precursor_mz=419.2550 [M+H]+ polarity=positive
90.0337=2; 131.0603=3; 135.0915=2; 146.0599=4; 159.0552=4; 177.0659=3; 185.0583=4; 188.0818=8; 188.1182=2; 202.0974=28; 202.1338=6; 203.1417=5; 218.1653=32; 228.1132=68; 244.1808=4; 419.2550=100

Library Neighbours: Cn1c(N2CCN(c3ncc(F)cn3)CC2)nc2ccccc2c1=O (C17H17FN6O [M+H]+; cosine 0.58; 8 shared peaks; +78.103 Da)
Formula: C24H30N6O
Fragments: 244.1808 C15H22N3+, 228.1132 C13H14N3O+, 218.1653 C13H20N3+, 203.1417 C12H17N3+, 202.1338 C12H16N3+, 202.0974 C11H12N3O+, 188.0818 C10H10N3O+, 159.0552 C9H7N2O+
Smiles: c12nc(C(C)(C)C)nc(N3CCN(c4nc5ccccc5c(=O)n4C)CC3)c1CCC2
Name: 2-(4-{2-tert-butyl-5H,6H,7H-cyclopenta[d]pyrimidin-4-yl}piperazin-1-yl)-3-methyl-3,4-dihydroquinazolin-4-one
Instrument: Orbitrap ID-X, MSn scans merged into one pseudo-MS2
Collision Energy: NCE 20/40/60 merged
